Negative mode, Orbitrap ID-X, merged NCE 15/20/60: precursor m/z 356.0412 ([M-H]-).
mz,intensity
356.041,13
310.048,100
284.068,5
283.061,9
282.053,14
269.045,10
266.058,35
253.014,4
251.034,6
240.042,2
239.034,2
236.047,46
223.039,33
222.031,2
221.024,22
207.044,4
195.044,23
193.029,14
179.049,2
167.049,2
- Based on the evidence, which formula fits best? C17H11NO8
- Write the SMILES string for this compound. COc1cc(O)cc2c1cc([N+](=O)[O-])c1c(C(=O)O)cc3c(c12)OCO3
- Substance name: Aristolochic acid d
- Name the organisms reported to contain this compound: Aristolochia pubescens, Aristolochia mollissima and others
